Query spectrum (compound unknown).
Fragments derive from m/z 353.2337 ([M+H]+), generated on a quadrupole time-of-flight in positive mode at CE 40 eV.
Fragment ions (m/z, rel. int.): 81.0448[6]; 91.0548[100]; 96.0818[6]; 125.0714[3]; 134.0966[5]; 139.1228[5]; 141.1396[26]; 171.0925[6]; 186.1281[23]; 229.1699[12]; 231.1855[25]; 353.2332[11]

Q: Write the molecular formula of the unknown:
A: C21H28N4O
Q: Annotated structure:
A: C(Cc1cn[nH]c1)C(=O)N1CC2(C)CN(Cc3ccccc3)CC2(C)C1
